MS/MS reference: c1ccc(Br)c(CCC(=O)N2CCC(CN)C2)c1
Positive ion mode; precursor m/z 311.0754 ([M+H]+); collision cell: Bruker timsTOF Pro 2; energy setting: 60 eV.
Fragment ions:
mz,intensity
77.040,147
78.047,177
84.082,298
89.039,89
90.047,136
101.108,67
103.056,378
104.063,999
168.965,441
182.980,122
CCS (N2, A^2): 157.1
